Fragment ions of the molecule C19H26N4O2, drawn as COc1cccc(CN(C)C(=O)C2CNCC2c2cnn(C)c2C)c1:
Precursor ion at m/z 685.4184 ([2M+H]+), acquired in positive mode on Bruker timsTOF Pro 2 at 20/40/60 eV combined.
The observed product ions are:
- [121.0658, 8] C8H9O+
- [152.1081, 5] C9H14NO+
- [162.1007, 6] C9H12N3+
- [192.1148, 10] C10H14N3O+
- [343.2116, 100] C19H27N4O2+
CCS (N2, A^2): 265.3
